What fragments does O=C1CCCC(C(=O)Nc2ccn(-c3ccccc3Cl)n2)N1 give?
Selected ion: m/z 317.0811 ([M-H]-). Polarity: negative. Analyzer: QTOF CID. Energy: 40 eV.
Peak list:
- Major (over 30%): 317.081 [C15H14ClN4O2-], 96.046 [C5H6NO-], 192.032 [C9H7ClN3-]
- Moderate (5 to 30%): 192.039, 155.049, 81.034 [C5H5O-]
Collision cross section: 180.6
